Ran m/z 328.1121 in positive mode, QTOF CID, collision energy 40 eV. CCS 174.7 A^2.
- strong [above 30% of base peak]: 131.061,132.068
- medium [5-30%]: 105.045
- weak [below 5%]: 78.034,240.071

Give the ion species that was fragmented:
[M+H]+
What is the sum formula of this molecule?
C17H17N3O2S
Deduced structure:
CCONC(=O)c1ccc(SCc2cn3ccccc3n2)cc1
Identified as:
N-ethoxy-4-[({imidazo[1,2-a]pyridin-2-yl}methyl)sulfanyl]benzamide
